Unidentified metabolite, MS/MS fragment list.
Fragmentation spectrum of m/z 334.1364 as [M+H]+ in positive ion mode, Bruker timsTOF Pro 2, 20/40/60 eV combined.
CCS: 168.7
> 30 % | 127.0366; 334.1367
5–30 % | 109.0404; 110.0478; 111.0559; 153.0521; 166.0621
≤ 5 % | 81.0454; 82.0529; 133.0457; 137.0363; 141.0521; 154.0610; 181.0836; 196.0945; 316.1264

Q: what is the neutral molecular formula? C17H17F2N3O2
Identify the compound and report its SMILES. COc1nccc(C(=O)N2CCCC2Cc2cc(F)ccc2F)n1
